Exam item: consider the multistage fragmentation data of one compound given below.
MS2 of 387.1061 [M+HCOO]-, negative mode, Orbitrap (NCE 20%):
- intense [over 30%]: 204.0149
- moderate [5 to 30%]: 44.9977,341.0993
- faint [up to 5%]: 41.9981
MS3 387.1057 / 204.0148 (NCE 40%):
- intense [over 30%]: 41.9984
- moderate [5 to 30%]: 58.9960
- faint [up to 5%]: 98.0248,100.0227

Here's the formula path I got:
C16H23N2O5S2-, minus C9H13NO3 gives C7H10NO2S2-
Formula	C15H22N2O3S2
Smiles	CCOc1ccccc1NC(=O)NCC1(O)CSCCSC1
